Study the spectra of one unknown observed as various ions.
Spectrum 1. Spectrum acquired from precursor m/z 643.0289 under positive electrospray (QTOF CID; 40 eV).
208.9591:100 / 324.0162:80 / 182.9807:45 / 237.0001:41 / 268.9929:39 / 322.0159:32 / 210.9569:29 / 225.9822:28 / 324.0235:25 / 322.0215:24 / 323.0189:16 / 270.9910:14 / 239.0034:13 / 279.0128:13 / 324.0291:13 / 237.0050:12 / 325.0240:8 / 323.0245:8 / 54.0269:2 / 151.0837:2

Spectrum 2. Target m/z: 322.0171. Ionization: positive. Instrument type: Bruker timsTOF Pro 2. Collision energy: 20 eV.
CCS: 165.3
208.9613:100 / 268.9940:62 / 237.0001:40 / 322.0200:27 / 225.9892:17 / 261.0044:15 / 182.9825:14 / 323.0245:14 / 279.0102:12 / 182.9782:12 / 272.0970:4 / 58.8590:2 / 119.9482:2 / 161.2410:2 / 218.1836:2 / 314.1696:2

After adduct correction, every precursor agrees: 321.0108 from 643.0289 as [2M+H]+; 321.0098 from 322.0171 as [M+H]+.
formula	C13H12BrN3O2
fragments	from the [2M+H]+ precursor, 279.0128 C12H12BrN2O+; 268.9929 C10H10BrN2O2+; 208.9591 C9H6BrO+; 182.9807 C8H8Br+
smiles	N#CCCN1C(=O)CC(c2cccc(Br)c2)NC1=O
